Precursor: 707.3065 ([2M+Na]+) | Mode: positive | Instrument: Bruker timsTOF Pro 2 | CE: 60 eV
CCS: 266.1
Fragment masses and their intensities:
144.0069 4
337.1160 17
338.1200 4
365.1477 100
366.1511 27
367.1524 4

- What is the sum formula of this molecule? C19H22N2O4
- Annotation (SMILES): CCOc1ncccc1C(=O)NC(CC(=O)OC)c1ccc(C)cc1
